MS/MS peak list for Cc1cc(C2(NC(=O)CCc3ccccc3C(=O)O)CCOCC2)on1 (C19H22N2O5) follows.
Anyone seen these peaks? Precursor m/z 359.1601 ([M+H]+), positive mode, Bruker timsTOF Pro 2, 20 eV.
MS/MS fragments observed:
BIG PEAKS (above 30% of base peak): 166.087 [C9H12NO2+]	176.071 [C10H10NO2+]
MID-SIZE PEAKS (5-30%): 100.076 [C5H10NO+]	136.076 [C8H10NO+]	148.076 [C9H10NO+]	149.060 [C9H9O2+]	159.045 [C10H7O2+]	177.061	183.113 [C9H15N2O2+]	194.082 [C10H12NO3+]
SMALL PEAKS (below 5%): 131.050 [C9H7O+]	341.151 [C19H21N2O4+]
CCS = 182.7
